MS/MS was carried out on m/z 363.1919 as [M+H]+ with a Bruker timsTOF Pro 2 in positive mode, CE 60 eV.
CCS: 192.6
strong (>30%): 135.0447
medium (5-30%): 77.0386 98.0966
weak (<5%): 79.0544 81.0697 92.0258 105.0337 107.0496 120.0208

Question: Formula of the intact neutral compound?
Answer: C19H26N2O5
Question: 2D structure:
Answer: COC(=O)C1(NC(=O)CCNC(=O)c2ccccc2OC)CCCCC1
Question: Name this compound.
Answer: methyl 1-{3-[(2-methoxyphenyl)formamido]propanamido}cyclohexane-1-carboxylate
